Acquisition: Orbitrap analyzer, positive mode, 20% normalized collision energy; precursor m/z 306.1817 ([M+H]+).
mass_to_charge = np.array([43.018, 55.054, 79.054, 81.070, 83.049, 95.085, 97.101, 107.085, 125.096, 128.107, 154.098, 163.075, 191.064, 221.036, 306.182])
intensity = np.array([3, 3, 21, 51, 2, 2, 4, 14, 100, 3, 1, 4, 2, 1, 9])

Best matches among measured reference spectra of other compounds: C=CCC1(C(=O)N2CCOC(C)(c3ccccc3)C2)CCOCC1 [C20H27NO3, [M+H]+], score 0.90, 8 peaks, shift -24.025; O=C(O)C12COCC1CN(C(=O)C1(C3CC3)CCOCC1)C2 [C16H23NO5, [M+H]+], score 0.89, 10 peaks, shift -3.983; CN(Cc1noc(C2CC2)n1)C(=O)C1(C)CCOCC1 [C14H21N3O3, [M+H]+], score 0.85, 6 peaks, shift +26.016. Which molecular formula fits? C16H23N3O3. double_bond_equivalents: 7. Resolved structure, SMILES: C=CCC1(C(=O)N2CCC(c3nc(C)no3)C2)CCOCC1.
